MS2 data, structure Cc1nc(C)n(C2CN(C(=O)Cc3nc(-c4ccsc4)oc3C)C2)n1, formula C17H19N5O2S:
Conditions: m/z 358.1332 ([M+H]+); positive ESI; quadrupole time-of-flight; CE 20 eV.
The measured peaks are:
[358.1343 -- 100 C17H20N5O2S+ / 206.0275 -- 62 C10H8NO2S+ / 178.0328 -- 3 C9H8NOS+ / 154.0981 -- 3 / 153.1143 -- 30 C7H13N4+ / 98.0721 -- 4 C4H8N3+]
Ion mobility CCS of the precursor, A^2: 192.3
